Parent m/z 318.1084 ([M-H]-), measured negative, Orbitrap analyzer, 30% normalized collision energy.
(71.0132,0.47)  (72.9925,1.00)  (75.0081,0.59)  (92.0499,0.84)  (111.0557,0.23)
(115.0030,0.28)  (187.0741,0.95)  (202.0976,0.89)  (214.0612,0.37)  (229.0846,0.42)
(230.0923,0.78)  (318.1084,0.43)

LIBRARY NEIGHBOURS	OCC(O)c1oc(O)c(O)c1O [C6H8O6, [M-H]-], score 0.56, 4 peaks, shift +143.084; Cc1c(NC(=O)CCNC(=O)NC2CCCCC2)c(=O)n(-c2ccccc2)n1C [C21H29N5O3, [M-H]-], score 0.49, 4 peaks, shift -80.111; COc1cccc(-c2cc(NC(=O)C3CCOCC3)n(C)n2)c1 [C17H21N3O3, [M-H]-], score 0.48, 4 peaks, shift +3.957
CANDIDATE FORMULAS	C16H18FN3OS (+0.7 ppm), C8H22FN5O3S2 (+2.7 ppm), C15H17N3O5 (-3.6 ppm); 22 CHNOPSFCl formulas within 5 ppm
FORMULA	C15H17N3O5
FRAGMENTS	230.0923 C12H12N3O2-; 214.0612 C11H8N3O2-; 202.0976 C11H12N3O-; 115.0030 C4H3O4-; 111.0557 C5H7N2O-; 75.0081 C2H3O3-; 72.9925 C2HO3-; 71.0132 C3H3O2-
SMILES	c1(NC(=O)COCC(=O)O)c(C)n(C)n(-c2ccccc2)c1=O
